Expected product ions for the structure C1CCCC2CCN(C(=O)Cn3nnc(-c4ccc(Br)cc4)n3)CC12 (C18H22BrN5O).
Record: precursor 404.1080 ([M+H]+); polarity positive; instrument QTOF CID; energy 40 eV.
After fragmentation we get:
strong (>30%): 138.128 [C9H16N+] 152.143 [C10H18N+]
medium (5-30%): 81.070 [C6H9+] 109.101 [C8H13+] 123.117 [C9H15+] 166.123 [C10H16NO+] 180.138 [C11H18NO+] 195.149
Ion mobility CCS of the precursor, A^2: 198.1
